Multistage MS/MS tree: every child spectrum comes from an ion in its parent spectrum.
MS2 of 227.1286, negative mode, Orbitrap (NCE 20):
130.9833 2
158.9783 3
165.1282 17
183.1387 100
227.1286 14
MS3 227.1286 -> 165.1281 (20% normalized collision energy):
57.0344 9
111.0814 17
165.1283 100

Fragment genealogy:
C12H19O4- -(CH2O3)-> C11H17O-
Q: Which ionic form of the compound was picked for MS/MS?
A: [M-H]-
Q: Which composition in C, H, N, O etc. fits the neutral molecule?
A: C12H20O4
Q: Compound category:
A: Fatty Acyls / Fatty acids and conjugates
Q: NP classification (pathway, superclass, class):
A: Fatty acids > Fatty Acids and Conjugates
Q: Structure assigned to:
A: Traumatic acid
Q: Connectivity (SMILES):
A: O=C(O)C=CCCCCCCCCC(=O)O
